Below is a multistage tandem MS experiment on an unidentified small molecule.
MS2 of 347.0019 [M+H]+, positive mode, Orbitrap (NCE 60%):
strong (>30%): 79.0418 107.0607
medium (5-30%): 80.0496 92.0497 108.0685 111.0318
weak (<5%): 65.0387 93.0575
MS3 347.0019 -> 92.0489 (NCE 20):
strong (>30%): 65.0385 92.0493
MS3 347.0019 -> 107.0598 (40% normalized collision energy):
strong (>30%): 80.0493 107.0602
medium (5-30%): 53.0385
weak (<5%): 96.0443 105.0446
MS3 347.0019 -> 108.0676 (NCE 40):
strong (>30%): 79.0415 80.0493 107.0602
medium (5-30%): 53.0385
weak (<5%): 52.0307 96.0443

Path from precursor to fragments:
C13H13Cl2N2O3S+ -(C7H7Cl2NO3S)-> C6H6N+
C13H13Cl2N2O3S+ -(C7H6Cl2O3S)-> C6H7N2+
C13H13Cl2N2O3S+ -(C7H5Cl2O3S)-> C6H8N2+
FORMULA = C13H12Cl2N2O3S
SMILES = COc1c(S(=O)(=O)NCc2cccnc2)ccc(Cl)c1Cl
